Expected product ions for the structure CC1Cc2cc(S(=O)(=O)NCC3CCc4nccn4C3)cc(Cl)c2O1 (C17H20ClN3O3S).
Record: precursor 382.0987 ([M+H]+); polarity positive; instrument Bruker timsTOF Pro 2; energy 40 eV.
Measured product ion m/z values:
382.0987, Intensität 100 "C17H21ClN3O3S+"
121.0762, Intensität 25 "C7H9N2+"
122.0841, Intensität 24 "C7H10N2+"
96.0682, Intensität 19 "C5H8N2+"
167.0264, Intensität 14 "C9H8ClO+"
230.9881, Intensität 14 "C9H8ClO3S+"
82.0525, Intensität 13 "C4H6N2+"
183.0210, Intensität 11
151.1108, Intensität 10
95.0602, Intensität 9 "C5H7N2+"
135.0919, Intensität 7 "C8H11N2+"
150.1032, Intensität 6 "C8H12N3+"
122.0717, Intensität 4 "C6H8N3+"
Ion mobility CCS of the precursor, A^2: 191.4
